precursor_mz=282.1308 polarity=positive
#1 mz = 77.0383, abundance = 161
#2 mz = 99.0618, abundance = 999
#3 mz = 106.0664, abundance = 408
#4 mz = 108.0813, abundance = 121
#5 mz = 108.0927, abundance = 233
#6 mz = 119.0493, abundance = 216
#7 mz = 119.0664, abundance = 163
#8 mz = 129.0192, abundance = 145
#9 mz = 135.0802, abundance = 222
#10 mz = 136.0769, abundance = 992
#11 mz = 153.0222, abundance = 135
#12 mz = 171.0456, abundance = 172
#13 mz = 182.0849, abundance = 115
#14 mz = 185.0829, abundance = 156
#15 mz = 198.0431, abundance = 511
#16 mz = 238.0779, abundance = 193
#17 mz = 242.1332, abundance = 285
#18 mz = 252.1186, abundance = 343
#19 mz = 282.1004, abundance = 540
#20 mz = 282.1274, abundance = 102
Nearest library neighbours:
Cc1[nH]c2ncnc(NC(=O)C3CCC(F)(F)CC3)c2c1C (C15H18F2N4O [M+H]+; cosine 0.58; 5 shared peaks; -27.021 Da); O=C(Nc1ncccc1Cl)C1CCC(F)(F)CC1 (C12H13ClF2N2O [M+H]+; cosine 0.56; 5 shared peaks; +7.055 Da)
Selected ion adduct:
[M+H-H2O]+
Monoisotopic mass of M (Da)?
299.1333
Candidate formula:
C15H19F2NO3
Can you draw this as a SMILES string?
COc1ccc(NC(=O)C2CCC(F)(F)CC2)cc1CO
MS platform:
Bruker timsTOF Pro 2
Energy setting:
20/40/60 eV combined
CCS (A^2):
173.6
